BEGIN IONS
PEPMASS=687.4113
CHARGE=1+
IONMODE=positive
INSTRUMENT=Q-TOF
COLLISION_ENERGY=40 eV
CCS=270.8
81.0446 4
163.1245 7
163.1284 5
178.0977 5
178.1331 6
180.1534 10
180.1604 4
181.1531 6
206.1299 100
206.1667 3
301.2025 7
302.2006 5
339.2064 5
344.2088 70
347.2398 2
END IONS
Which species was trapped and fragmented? [2M+H]+. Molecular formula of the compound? C18H25N5O2. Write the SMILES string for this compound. CCn1cc(C2CCN(C(=O)Nc3c(C)noc3C3CC3)CC2)cn1.
